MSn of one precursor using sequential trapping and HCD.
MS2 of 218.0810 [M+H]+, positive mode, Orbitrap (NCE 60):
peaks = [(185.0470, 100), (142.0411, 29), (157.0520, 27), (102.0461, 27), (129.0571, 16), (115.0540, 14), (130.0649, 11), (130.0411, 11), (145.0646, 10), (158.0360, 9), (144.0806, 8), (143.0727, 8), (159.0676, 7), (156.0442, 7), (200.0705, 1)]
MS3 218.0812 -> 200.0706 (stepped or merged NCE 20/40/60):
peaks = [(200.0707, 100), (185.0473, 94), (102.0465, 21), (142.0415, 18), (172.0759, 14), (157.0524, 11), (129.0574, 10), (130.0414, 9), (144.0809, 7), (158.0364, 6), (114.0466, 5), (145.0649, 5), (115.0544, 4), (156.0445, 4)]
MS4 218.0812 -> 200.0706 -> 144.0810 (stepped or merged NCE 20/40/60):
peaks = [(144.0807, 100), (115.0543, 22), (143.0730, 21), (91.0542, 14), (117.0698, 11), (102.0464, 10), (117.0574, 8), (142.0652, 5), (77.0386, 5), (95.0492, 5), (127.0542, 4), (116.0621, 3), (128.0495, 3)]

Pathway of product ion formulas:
C12H12NO3+ -(H2O)-> C12H10NO2+ -(C2O2)-> C10H10N+
FORMULA	C12H11NO3
SMILES	COc1ccccc1-c1c[nH]cc1C(=O)O
